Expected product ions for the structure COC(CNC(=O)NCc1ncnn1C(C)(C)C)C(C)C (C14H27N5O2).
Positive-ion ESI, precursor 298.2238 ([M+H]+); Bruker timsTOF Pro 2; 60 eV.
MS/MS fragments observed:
| m/z | rel. int. | ion |
|---|---|---|
| 70.0409 | 40 | C2H4N3+ |
| 82.0410 | 100 | C3H4N3+ |
| 99.0671 | 19 | C3H7N4+ |
| 125.0463 | 5 | C4H5N4O+ |
Collision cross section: 172.8
